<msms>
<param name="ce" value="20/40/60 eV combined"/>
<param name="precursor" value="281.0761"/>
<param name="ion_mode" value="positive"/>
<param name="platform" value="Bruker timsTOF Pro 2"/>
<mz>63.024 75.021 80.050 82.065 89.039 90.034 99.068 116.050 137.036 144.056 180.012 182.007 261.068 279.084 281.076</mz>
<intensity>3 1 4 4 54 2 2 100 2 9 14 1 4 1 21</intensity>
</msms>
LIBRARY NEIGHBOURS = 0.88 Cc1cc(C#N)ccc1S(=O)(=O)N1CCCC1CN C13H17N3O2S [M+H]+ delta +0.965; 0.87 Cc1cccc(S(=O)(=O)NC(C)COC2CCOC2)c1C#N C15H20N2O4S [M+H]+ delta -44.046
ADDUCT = [M+H-H2O]+
FORMULA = C13H15FN2O3S
PRECURSOR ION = C13H14FN2O2S+
FRAGMENTS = 180.012 C8H6NO2S+, 116.050 C8H6N+, 89.039 C7H5+
SMILES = c1(C#N)ccc(C)c(S(=O)(=O)N2CC(F)CC2CO)c1
